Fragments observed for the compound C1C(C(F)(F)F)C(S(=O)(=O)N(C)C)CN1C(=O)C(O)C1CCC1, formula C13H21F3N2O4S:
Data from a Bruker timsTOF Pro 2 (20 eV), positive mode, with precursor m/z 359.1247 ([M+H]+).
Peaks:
Strong: 247.0726 [C7H14F3N2O2S+], 359.1253 [C13H22F3N2O4S+]
Medium: 95.0497, 202.0156 [C5H7F3NO2S+], 209.0906, 273.0526 [C8H12F3N2O3S+], 341.1149 [C13H20F3N2O3S+]
Collision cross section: 172.7
